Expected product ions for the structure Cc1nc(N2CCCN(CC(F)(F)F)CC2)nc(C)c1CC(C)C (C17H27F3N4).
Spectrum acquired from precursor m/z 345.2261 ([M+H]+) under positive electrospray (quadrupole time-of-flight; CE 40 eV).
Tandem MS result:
92.0311 [2] "C3H4F2N+"
112.0373 [9] "C3H5F3N+"
136.0875 [2] "C7H10N3+"
138.0529 [4] "C5H7F3N+"
140.0686 [35] "C5H9F3N+"
149.0952 [5] "C8H11N3+"
162.1030 [5] "C9H12N3+"
163.1123 [4] "C9H13N3+"
177.1264 [8] "C10H15N3+"
192.1499 [63] "C11H18N3+"
206.1656 [17] "C12H20N3+"
208.1813 [10] "C12H22N3+"
218.1655 [5] "C13H20N3+"
220.1815 [100] "C13H22N3+"
317.1953 [2] "C15H24F3N4+"
345.2267 [12] "C17H28F3N4+"
